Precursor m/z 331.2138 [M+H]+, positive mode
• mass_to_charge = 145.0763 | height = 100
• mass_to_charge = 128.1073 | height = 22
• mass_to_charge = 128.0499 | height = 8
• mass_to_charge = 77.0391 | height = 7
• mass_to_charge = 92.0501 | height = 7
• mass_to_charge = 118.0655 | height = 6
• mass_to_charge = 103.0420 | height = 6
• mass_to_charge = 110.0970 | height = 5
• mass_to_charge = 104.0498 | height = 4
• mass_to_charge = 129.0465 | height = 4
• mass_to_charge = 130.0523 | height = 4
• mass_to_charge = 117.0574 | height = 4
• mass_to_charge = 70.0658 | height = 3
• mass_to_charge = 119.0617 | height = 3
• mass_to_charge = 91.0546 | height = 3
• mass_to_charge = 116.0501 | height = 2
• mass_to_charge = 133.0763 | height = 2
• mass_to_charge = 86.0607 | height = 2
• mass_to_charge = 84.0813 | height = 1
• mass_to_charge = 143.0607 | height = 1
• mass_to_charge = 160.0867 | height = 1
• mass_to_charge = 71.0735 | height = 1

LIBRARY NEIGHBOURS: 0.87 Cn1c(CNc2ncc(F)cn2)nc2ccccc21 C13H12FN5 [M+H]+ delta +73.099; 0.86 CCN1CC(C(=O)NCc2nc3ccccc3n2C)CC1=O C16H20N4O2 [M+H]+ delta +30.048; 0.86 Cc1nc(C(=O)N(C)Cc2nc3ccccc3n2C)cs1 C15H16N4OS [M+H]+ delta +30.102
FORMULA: C18H26N4O2
RDBE: 8
SMILES: C1(C)CN(C(=O)CN(C)Cc2nc3ccccc3n2C)CC(C)O1
INSTRUMENT: Bruker timsTOF Pro 2
COLLISION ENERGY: 60 eV
CCS: 185.5
